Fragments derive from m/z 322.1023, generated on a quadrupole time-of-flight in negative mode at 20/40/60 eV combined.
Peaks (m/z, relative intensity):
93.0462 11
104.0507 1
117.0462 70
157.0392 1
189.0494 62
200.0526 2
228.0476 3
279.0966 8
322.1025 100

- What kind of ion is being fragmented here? [M-H]-
- Neutral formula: C18H17N3OS
- Candidate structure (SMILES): Cc1csc(-c2ccc(NC(=O)CCc3ccccn3)cc2)n1
